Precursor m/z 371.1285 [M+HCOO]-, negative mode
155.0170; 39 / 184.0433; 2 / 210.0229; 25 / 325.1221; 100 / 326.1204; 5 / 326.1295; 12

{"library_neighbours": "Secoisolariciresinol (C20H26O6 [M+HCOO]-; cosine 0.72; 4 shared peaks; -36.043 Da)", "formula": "C15H22N2O4S", "fragments": "325.1221 C15H21N2O4S-, 210.0229 C9H8NO3S-, 155.0170 C7H7O2S-", "smiles": "CC(NC(=O)NCc1ccc(S(C)(=O)=O)cc1)C1CCCO1", "instrument": "Bruker timsTOF Pro 2", "collision_energy": "20/40/60 eV combined", "ccs": "190.1"}
